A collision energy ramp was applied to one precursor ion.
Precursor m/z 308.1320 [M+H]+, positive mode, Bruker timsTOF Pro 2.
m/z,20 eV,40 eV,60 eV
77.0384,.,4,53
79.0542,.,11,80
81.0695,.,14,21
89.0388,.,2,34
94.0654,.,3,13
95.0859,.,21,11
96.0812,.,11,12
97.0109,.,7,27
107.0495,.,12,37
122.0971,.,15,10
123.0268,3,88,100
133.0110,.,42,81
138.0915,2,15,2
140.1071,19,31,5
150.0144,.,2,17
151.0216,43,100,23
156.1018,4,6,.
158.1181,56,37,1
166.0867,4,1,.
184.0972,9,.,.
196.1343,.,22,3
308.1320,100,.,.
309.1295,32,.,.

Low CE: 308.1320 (C16H22NO3S+) most intense. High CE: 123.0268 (C7H7S+) most intense.
Fragmentation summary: 196.1343 C11H18NO2+, 158.1181 C8H16NO2+, 151.0216 C8H7OS+, 150.0144 C8H6OS+, 140.1071 C8H14NO+, 138.0915 C8H12NO+, 133.0110 C8H5S+, 123.0268 C7H7S+
Elemental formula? C16H21NO3S
Deduced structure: O=C(O)CCC1CCN(C(=O)C2CC2c2ccsc2)CC1
